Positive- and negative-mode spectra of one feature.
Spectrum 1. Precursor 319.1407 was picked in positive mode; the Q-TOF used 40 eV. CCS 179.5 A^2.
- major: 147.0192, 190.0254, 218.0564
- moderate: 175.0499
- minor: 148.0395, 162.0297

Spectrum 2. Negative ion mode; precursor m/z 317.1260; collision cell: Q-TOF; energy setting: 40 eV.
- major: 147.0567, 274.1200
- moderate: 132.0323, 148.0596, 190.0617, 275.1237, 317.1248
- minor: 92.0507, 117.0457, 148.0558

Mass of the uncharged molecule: 318.1334 from 319.1407 as [M+H]+, 318.1333 from 317.1260 as [M-H]-.
What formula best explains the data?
C15H18N4O4
Interpreted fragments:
from the [M-H]- precursor, 274.1200 C14H16N3O3-; 190.0617 C9H8N3O2-; 92.0507 C6H6N-
Connectivity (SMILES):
C1OCCC1CNC(=O)c1cnc2c(c1)c(=O)[nH]c(=O)n2CC
